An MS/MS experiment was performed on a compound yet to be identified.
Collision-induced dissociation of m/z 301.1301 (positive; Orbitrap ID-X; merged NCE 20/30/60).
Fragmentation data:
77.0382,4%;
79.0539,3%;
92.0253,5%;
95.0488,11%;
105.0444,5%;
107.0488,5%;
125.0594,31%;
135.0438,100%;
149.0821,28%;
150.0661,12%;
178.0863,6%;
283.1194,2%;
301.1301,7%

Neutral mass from [M+H]+: 301.1301 - 1.0073 = 300.1228 Da.
Within 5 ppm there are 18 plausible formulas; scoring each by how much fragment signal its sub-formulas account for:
C12H17FN4O4 -1.9 ppm, 100%
C15H16N4O3 +1.9 ppm, 100%
C13H21N2O4P -3.6 ppm, 80%
C10H17ClN8O +4.8 ppm, 100%
Result: C15H16N4O3 (+1.9 ppm, RDBE 10). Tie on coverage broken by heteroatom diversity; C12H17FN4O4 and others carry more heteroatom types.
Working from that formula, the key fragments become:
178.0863 C10H12NO2+, loss of C5H5N3O
150.0661 C7H8N3O+, loss of C8H9NO2
149.0821 C7H9N4+, loss of C8H8O3
135.0438 C8H7O2+, loss of C7H10N4O; methylenedioxybenzyl or methoxybenzoyl
95.0488 C6H7O+, loss of C9H10N4O2
This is N-(2-{[(3-methoxyphenyl)carbonyl]amino}ethyl)pyrazine-2-carboxamide (C15H16N4O3): c1nccnc1C(=O)NCCNC(=O)c1cccc(OC)c1
